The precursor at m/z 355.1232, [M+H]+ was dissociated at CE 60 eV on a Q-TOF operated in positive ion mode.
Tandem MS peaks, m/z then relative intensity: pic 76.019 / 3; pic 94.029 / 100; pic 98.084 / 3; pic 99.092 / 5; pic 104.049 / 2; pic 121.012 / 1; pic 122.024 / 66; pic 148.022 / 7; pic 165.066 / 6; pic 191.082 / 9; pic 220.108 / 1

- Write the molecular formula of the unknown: C18H18N4O2S
- Key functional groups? amide, tertiary amine, benzene ring, pyridine, piperazine, thiazole
- Candidate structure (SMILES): O=C(c1cncc(O)c1)N1CCN(Cc2nc3ccccc3s2)CC1
